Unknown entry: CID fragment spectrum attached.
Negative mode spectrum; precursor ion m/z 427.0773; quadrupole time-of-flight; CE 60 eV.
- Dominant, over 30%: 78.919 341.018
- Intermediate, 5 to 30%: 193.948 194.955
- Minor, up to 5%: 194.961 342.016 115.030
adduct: [M-H]-
formula: C20H21BrN4O2
smiles: O=C(NCc1cccc(CN2CCOCC2)c1)c1cc(Br)cc2[nH]cnc12
